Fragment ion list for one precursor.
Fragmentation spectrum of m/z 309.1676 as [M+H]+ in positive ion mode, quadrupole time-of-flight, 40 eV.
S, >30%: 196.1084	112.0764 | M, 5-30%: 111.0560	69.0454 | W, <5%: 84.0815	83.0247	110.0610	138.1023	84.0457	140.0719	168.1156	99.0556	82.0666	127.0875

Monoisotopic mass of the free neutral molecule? 308.1597
Which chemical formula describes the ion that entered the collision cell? C13H21N6O3+
Which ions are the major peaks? 196.1084 C9H14N3O2+; 112.0764 C6H10NO+; 111.0560 C5H7N2O+
m/z 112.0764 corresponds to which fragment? C6H10NO+
Which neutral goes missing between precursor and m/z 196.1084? C4H7N3O
Molecular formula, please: C13H20N6O3
Unsaturation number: 7
Which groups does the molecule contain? tertiary amine; aniline nitrogen; morpholine
Structure, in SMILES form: N(C)(C)c1noc(CN2CC(C)OC(c3nc(C)no3)C2)n1
